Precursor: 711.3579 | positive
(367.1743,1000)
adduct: [2M+Na]+
neutral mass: 344.1848
formula: C18H24N4O3
instrument: Bruker timsTOF Pro 2
collision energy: stepped 20/40/60 eV
ccs: 256.6
